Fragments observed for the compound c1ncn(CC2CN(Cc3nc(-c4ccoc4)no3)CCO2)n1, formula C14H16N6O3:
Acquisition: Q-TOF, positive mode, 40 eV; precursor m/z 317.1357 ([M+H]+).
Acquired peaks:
                  m/z    relative abundance                   ion
              82.0664                     4                C5H8N+
              84.0819                     5               C5H10N+
              94.0658                     2                C6H8N+
             108.0564                    10               C5H6N3+
             112.0766                    99              C6H10NO+
             121.0406                     6              C6H5N2O+
             126.0674                     8              C5H8N3O+
             138.0672                    13              C6H8N3O+
             181.1091                   100             C8H13N4O+
